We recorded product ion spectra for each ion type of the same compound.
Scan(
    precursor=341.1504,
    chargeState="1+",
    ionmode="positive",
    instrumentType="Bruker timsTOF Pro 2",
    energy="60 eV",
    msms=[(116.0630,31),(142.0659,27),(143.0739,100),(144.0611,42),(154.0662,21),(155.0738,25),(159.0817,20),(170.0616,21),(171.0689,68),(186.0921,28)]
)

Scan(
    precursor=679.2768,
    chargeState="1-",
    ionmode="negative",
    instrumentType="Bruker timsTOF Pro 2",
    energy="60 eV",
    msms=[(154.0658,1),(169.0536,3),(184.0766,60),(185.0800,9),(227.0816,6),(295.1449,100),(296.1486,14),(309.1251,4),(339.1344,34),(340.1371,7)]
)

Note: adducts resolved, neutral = 340.1431 from 341.1504 as [M+H]+, 340.1420 from 679.2768 as [2M-H]-.
Based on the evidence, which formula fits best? C19H20N2O4
Assign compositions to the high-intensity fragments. from the [2M-H]- precursor, 339.1344 C19H19N2O4-, 309.1251 C18H17N2O3-, 295.1449 C18H19N2O2-, 227.0816 C13H11N2O2-, 184.0766 C12H10NO-
Resolved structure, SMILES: COc1ccc(-c2cncc(C(=O)N3CCC(C)(C(=O)O)C3)c2)cc1
